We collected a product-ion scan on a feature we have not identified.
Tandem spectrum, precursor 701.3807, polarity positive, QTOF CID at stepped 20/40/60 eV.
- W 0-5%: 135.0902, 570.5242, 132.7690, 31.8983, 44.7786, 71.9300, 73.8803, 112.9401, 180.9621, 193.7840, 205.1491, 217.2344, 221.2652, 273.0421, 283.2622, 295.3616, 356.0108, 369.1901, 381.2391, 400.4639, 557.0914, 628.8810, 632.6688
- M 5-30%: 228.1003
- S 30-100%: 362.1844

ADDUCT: [2M+Na]+
FORMULA: C20H25N3O2
SMILES: CN(C(=O)c1cccc2c1OCC2(C)C)C1CCCc2c1cnn2C
NAME: N,3,3-trimethyl-N-(1-methyl-4,5,6,7-tetrahydro-1H-indazol-4-yl)-2,3-dihydro-1-benzofuran-7-carboxamide
